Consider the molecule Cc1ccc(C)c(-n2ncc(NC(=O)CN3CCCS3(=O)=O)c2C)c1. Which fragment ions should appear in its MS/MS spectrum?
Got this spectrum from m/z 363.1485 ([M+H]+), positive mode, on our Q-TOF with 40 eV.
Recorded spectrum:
strong (>30%): 134.027 [C4H8NO2S+] 228.114 [C13H14N3O+]
medium (5-30%): 70.066 [C4H8N+] 146.097 158.097 214.134 [C13H16N3+] 230.129 [C13H16N3O+] 271.156 [C15H19N4O+] 363.150 [C17H23N4O3S+]
weak (<5%): 185.108 [C12H13N2+] 202.134 [C12H16N3+] 242.129 [C14H16N3O+]
Ion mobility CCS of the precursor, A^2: 189.5
